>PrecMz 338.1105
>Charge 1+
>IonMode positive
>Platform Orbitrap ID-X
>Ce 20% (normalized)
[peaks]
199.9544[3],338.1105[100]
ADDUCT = [M+Na]+
CANDIDATE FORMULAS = C16H17N3O4 (-2.0 ppm), C9H22FN5O2S2 (+4.4 ppm), C11H20F3N3O2S (-4.9 ppm), C10H22ClN3O6 (+5.0 ppm); 21 CHNOPSFCl formulas within 5 ppm
FORMULA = C16H17N3O4
